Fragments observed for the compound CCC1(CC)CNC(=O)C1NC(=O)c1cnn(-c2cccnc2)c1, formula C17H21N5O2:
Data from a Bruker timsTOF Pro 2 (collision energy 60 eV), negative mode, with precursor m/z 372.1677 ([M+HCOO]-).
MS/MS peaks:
144.0566:1.000
93.0449:0.774
117.0453:0.349
96.0816:0.129
172.0510:0.103
145.0394:0.090
153.1026:0.074
158.0360:0.062
Ion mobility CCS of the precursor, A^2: 263.0
